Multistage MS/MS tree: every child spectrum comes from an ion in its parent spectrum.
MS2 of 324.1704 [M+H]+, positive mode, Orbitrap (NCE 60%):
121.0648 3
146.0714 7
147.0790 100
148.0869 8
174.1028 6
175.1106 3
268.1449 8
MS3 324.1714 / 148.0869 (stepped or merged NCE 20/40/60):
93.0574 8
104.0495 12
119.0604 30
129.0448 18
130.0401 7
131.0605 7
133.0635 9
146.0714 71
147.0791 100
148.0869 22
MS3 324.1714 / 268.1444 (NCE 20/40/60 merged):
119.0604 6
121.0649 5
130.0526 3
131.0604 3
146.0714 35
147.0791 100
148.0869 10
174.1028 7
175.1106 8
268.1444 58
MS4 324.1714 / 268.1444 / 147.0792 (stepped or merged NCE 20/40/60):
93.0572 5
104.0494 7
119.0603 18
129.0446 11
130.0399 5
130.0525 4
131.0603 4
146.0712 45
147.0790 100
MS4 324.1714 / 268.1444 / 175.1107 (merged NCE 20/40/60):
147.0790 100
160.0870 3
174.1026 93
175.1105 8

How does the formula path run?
C19H22N3O2+, minus C11H12O2 gives C8H10N3+
C19H22N3O2+, minus C3H4O gives C16H18N3O+, minus C8H9O gives C8H9N3+
formula: C19H21N3O2
smiles: c12ccccc1n(CCOc1ccccc1)c(=NC(=O)CC)n2C
